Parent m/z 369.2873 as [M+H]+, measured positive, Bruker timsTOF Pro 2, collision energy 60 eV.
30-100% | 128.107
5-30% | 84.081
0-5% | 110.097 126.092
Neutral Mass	368.2787
Diagnostic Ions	84.081 = tetrahydropyridinium (piperidine type)
Formula	C19H36N4O3
Smiles	CN1CCC(CNC(=O)C(C)(C)N2CCOCC2)(N2CCOCC2)CC1
